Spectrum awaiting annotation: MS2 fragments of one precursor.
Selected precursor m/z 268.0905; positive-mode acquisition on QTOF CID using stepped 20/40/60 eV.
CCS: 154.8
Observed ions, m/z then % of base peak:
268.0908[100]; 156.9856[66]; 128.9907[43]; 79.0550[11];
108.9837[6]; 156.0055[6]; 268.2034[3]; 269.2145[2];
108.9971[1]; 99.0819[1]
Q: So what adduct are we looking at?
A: [M+H-NH3]+
Q: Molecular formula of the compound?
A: C14H18ClFN2O
Q: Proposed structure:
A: NCC(NC(=O)c1ccc(F)cc1Cl)C1CCCC1
